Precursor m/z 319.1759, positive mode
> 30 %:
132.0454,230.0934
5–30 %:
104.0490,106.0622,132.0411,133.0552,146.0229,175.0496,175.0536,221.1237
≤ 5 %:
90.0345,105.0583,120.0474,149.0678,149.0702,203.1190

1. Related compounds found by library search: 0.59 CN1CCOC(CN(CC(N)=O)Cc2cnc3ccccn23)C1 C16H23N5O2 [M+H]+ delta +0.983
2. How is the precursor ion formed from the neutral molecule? [M+H]+
3. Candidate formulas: C16H30O2S2 (-0.3 ppm), C12H26F3N2O2P (+0.7 ppm), C16H22N4O3 (-1.8 ppm), C16H25ClF2N2 (+3.7 ppm), C16H27FO3S (+6.7 ppm); 24 CHNOPSFCl formulas within 10 ppm
4. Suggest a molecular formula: C16H22N4O3
5. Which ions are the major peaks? 230.0934 C12H12N3O2+; 203.1190 C12H15N2O+; 133.0552 C8H7NO+; 132.0454 C8H6NO+; 120.0474 C7H6NO+; 105.0583 C7H7N+; 104.0490 C7H6N+; 90.0345 C6H4N+
6. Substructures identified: amide, alcohol, aniline nitrogen, benzene ring
7. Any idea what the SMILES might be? CCc1nnc(CNc2ccc(C(=O)NC(CC)CO)cc2)o1
8. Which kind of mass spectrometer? Bruker timsTOF Pro 2
9. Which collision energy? 40 eV
10. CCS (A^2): 187.4
